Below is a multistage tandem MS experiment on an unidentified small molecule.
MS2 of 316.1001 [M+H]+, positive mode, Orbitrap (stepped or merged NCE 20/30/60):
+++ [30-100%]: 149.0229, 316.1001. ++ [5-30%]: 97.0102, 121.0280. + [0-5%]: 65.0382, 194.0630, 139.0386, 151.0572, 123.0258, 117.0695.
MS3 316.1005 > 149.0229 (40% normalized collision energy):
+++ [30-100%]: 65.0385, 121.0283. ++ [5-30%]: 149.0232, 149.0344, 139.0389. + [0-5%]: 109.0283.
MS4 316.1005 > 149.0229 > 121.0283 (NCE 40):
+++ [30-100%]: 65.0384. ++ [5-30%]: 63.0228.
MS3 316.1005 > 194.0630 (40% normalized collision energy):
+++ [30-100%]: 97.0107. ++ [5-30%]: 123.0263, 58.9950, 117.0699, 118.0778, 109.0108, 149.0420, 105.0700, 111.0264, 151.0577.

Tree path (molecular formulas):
C17H18NO3S+ -(C9H13NS)-> C8H5O3+ -(CO)-> C7H5O2+
C17H18NO3S+ -(C7H6O2)-> C10H12NOS+
FORMULA	C17H17NO3S
SMILES	O=C(c1ccc2c(c1)OCO2)N1CCC(c2cccs2)CC1
